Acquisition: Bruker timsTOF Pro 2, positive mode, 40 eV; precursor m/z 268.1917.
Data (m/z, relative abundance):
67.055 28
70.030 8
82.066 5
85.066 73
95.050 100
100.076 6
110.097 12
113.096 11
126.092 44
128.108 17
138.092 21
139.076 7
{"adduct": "[M+H]+", "precursor_ion": "C15H26NO3+", "formula": "C15H25NO3", "rdbe": "4", "smiles": "CCOC1(C(=O)N2CCOCC3(CC3)C2)CCCC1"}
